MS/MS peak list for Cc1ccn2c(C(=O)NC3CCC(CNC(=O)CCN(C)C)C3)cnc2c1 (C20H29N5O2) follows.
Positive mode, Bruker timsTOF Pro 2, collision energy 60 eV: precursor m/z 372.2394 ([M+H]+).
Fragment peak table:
77.0393; 6
92.0493; 19
104.0489; 23
131.0608; 37
132.0688; 11
133.0767; 79
159.0559; 100
176.0828; 11
202.0992; 4
Collision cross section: 197.9
